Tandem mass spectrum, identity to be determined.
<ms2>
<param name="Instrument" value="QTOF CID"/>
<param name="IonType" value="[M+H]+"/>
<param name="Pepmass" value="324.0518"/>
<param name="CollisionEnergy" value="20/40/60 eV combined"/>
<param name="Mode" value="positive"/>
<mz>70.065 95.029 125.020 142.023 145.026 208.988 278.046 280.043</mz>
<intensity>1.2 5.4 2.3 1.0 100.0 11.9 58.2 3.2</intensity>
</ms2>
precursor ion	C12H13F3NO4S+
formula	C12H12F3NO4S
rdbe	6
smiles	O=C(O)C1CCCN1S(=O)(=O)c1ccccc1C(F)(F)F
